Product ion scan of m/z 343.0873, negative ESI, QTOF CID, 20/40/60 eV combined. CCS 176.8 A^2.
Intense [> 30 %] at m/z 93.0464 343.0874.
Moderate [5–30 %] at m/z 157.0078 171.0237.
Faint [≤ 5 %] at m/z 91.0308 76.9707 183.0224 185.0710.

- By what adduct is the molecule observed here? [M-H]-
- State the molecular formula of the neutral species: C16H16N4O3S
- Fragment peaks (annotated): 157.0078 C5H5N2O2S-; 93.0464 C5H5N2-; 91.0308 C5H3N2-
- What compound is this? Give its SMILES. N#CCc1cccc(C(=O)NCCS(=O)(=O)Nc2ccccn2)c1
